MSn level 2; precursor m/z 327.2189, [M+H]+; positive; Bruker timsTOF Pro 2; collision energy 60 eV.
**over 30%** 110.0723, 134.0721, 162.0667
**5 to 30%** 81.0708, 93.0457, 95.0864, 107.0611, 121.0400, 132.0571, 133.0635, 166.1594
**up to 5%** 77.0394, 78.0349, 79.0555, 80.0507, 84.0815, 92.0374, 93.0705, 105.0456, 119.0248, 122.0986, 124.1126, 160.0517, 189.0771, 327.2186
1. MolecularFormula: C19H26N4O
2. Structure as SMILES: Cc1nnc2ccc(C(=O)N3CCC(C)C4(CCCCC4)C3)cn12
3. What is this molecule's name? 5-methyl-2-{3-methyl-[1,2,4]triazolo[4,3-a]pyridine-6-carbonyl}-2-azaspiro[5.5]undecane
